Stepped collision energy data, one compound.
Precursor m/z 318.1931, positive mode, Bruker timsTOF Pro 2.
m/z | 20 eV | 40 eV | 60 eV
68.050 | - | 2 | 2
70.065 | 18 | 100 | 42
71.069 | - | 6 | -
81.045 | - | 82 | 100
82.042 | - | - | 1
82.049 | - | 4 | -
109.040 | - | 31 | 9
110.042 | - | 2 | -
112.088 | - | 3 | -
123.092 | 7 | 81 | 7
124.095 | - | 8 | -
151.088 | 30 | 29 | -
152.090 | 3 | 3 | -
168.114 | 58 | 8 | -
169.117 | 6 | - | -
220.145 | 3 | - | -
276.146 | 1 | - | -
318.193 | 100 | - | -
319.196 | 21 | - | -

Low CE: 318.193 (C16H24N5O2+) most intense. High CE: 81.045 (C4H5N2+) most intense.
- which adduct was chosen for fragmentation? [M+H]+
- What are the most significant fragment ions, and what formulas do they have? 168.114 C8H14N3O+, 151.088 C8H11N2O+, 123.092 C7H11N2+, 109.040 C5H5N2O+, 81.045 C4H5N2+, 70.065 C4H8N+
- Formula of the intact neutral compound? C16H23N5O2
- Proposed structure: CCc1nc(C2CCCN2C(=O)Cc2ccn(C(C)C)n2)no1
- Record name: 1-[2-(5-ethyl-1,2,4-oxadiazol-3-yl)pyrrolidin-1-yl]-2-[1-(propan-2-yl)-1H-pyrazol-3-yl]ethan-1-one
